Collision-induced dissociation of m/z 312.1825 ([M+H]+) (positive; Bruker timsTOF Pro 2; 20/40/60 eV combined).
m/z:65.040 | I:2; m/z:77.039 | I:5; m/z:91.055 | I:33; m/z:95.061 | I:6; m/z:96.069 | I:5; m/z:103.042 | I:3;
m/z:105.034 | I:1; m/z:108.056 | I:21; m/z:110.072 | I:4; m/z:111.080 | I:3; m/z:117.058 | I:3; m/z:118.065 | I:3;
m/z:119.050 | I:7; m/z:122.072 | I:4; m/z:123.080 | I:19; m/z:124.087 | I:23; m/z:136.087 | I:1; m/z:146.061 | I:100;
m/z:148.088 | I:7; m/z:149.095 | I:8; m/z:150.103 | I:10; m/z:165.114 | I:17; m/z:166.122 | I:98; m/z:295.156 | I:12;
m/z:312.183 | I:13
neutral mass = 311.1746
formula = C17H21N5O
neutral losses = H3N (ammonia) to 295.156
diagnostic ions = 91.055 = benzyl/tropylium; 77.039 = phenyl
groups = methoxy; secondary amine; nitrile; benzene ring; pyrrolidine; pyrazole
smiles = COc1ccc(CNC2CCN(c3cnn(C)c3)C2)cc1C#N
